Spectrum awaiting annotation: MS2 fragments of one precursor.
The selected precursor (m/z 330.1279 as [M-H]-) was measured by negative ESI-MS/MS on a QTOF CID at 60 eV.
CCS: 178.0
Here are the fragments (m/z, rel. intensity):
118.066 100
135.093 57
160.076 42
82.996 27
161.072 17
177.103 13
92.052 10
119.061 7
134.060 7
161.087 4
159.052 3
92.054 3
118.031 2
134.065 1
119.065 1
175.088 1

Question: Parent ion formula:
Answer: C17H20N3O2S-
Question: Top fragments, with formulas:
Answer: 161.072 C9H9N2O-, 160.076 C10H10NO-, 135.093 C8H11N2-, 118.066 C8H8N-, 82.996 C4H3S-
Question: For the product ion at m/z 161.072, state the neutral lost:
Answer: C8H11NOS
Question: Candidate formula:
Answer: C17H21N3O2S
Question: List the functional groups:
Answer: amide, urea, benzene ring, thiophene
Question: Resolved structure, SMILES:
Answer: c1(C(C)NC(=O)NC(C)c2cccs2)cccc(NC(C)=O)c1
